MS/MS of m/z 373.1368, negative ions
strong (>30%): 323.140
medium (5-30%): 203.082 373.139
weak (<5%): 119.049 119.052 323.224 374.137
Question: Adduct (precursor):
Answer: [M-H]-
Question: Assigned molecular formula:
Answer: C20H20F2N2O3
Question: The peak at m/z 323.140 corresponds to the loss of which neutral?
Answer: CF2
Question: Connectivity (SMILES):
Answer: CC(NC(=O)c1ccccc1N1CCCC1=O)c1ccccc1OC(F)F
Question: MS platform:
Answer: Bruker timsTOF Pro 2
Question: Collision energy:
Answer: 20 eV
Question: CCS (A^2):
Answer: 182.4
